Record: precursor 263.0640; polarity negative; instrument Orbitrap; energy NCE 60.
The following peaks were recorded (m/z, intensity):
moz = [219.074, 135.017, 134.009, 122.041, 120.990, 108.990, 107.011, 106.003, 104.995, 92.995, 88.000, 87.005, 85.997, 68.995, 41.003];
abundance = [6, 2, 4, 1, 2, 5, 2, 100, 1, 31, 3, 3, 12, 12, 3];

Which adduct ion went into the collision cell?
[M-H]-
Precursor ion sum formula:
C10H10F3N2O3-
Formula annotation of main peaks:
219.074 C9H10F3N2O-; 134.009 C4HF3N2-; 68.995 CF3-; 41.003 C2HO-
What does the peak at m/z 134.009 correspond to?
C4HF3N2-
Which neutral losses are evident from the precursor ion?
CO2 (carbon dioxide) to 219.074
Chemical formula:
C10H11F3N2O3
Structure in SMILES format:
O=C(O)c1cnn(C2CCCOC2)c1C(F)(F)F
